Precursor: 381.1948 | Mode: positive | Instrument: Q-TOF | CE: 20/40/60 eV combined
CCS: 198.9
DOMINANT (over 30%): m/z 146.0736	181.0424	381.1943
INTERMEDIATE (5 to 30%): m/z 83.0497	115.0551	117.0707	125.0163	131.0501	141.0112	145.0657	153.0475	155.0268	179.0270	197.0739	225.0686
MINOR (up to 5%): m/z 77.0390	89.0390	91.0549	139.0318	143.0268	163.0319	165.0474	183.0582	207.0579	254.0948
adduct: [M+H]+
formula: C20H29ClN2O3
precursor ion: C20H30ClN2O3+
fragments: 181.0424 C10H10ClO+, 155.0268 C8H8ClO+, 153.0475 C9H10Cl+
smiles: O=C(CNCc1cc(Cl)ccc1OCC1CCCO1)NC1CCCCC1
name: 2-[({5-chloro-2-[(oxolan-2-yl)methoxy]phenyl}methyl)amino]-N-cyclohexylacetamide
